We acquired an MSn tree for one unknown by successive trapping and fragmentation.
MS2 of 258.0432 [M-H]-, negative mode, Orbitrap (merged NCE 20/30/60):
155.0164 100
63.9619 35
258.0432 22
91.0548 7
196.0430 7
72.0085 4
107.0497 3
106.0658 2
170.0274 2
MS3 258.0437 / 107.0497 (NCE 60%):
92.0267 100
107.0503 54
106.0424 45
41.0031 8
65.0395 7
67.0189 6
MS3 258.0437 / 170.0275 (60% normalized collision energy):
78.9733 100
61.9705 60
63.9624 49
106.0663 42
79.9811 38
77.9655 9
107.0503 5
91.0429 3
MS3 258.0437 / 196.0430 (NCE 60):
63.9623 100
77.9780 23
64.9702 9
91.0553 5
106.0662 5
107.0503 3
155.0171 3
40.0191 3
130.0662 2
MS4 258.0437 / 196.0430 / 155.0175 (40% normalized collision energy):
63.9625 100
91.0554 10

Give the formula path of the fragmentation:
C10H12NO5S-, minus C3H4O3 gives C7H8NO2S-
C10H12NO5S-, minus CH2O3 gives C9H10NO2S-, minus C2H3N gives C7H7O2S-
Determine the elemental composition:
C10H13NO5S
Structure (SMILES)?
Cc1cccc(S(=O)(=O)NC(CO)C(=O)O)c1
